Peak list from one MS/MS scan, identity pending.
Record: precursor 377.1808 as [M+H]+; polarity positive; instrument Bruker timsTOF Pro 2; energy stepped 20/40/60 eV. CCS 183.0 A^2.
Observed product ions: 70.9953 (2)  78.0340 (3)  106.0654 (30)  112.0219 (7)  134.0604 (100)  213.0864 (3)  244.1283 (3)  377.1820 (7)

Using [M+H]+, the arithmetic 377.1808 - 1.0073 gives 376.1735 Da for M.
84 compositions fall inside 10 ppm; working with C19H25FN4OS (+0.6 ppm; RDBE 9).
Formulas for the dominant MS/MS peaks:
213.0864 C10H14FN2S+, loss of C9H12N2O
134.0604 C8H8NO+, loss of C11H18FN3S
112.0219 C5H6NS+, loss of C14H20FN3O
106.0654 C7H8N+, loss of C12H18FN3OS
78.0340 C5H4N+, loss of C14H22FN3OS
Fragments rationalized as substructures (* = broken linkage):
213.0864 *CC1CC(F)CN1Cc1csc(C)n1
134.0604 *C(=O)CCc1ccccn1
112.0219 *Cc1csc(C)n1
106.0654 *CCc1ccccn1
Output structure c1sc(C)nc1CN1CC(F)CC1CN(C)C(=O)CCc1ccccn1, formula C19H25FN4OS.
Other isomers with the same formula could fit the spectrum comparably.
